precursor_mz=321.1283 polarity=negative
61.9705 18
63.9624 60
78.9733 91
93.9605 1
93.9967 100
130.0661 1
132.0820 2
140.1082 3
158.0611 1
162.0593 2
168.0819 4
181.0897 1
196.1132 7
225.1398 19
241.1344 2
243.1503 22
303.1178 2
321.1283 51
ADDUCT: [M-H]-
FORMULA: C16H22N2O3S
SMILES: C1(NC(=O)C2CCN(S(C)(=O)=O)CC2)(c2ccccc2)CC1
INSTRUMENT: Orbitrap ID-X, MSn scans merged into one pseudo-MS2
COLLISION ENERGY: merged NCE 20/30/40/60
